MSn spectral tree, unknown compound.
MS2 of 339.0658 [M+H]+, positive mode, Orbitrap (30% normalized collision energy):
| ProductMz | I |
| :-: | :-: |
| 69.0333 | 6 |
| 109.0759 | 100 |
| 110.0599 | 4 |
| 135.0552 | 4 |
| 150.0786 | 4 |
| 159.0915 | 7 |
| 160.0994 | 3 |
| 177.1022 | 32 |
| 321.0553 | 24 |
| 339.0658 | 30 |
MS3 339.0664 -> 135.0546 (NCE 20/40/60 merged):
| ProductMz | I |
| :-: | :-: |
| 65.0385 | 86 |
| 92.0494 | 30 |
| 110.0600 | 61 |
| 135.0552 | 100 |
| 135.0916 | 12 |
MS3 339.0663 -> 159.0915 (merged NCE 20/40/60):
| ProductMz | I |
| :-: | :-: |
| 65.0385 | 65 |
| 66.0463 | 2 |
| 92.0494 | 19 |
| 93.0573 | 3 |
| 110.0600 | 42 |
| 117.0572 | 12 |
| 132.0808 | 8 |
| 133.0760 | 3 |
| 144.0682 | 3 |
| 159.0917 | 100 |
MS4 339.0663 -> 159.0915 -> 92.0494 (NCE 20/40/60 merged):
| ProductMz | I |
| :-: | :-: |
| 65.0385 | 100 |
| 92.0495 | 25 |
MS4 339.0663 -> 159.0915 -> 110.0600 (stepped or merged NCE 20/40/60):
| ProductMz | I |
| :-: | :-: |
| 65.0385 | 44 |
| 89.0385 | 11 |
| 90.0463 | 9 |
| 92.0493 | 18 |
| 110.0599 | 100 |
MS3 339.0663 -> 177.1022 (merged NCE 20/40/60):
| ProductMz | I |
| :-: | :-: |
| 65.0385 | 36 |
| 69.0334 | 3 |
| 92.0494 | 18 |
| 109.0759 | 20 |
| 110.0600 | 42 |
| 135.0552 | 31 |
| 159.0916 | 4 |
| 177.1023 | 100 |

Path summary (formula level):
C16H17Cl2N2O2+ -(C9H10Cl2O)-> C7H7N2O+
C16H17Cl2N2O2+ -(C6H6Cl2O2)-> C10H11N2+ -(C4H5N)-> C6H6N+
C16H17Cl2N2O2+ -(C6H4Cl2O)-> C10H13N2O+
Q: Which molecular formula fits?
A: C16H16Cl2N2O2
Q: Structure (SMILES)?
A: Cc1ccc(NC(=O)CCCOc2ccc(Cl)cc2Cl)nc1
